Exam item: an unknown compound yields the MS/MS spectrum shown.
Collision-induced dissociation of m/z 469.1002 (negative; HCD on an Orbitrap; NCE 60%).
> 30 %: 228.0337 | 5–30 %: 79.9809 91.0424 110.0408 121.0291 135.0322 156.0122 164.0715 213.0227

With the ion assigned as [M+Cl]-, the free molecule has mass 469.1002 - 34.9694 = 434.1308.
5 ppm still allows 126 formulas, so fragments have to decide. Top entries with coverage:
C11H21F3N8O5S +0.1 ppm, 100%
C17H22N8O2S2 +0.2 ppm, 100%
C21H23FN2O5S -0.9 ppm, 100%
C12H25F2N6O5PS -1.1 ppm, 100%
Same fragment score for C21H23FN2O5S and C17H22N8O2S2; reported formula C21H23FN2O5S (error -0.9 ppm, RDBE 11).
Interpreting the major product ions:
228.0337 C9H10NO4S-, loss of C12H13ClFNO
213.0227 C9H9O4S-, loss of C12H14ClFN2O
156.0122 C6H6NO2S-, loss of C15H17ClFNO3
121.0291 C7H5O2-, loss of C14H18ClFN2O3S
110.0408 C6H5FN-, loss of C15H18ClNO5S
91.0424 C6H5N-, loss of C15H18ClFNO5S
79.9809 H2NO2S-, loss of C21H21ClFNO3
Substructures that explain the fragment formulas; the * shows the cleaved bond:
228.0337 *N(*)S(=O)(=O)c1cccc(C(=O)OCC)c1
213.0227 *S(=O)(=O)c1cccc(C(=O)OCC)c1
121.0291 *OC(=O)c1cccc(*)c1
110.0408 *Nc1ccc(F)cc1
With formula C21H23FN2O5S, the structure that explains the spectrum is CCOC(=O)c1cccc(S(=O)(=O)N2CCC(C(=O)Nc3ccc(F)cc3)CC2)c1.
